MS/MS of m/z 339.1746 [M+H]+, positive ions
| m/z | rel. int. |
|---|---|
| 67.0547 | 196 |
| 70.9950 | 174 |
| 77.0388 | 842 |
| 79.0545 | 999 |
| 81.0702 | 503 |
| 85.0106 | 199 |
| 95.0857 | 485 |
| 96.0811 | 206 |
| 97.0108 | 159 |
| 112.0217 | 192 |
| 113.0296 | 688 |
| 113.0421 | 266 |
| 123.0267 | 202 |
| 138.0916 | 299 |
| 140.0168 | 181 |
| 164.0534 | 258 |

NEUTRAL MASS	338.1664
FORMULA	C17H26N2O3S
FRAGMENTS	113.0296 C5H7NS+, 79.0545 C6H7+, 77.0388 C6H5+
GROUPS	carboxylic acid, amide, piperidine, thiazole
SMILES	Cc1nc(CC(C)C)c(C(=O)N2CCC(CCC(=O)O)CC2)s1
INSTRUMENT	Bruker timsTOF Pro 2
COLLISION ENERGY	60 eV
CCS	187.6
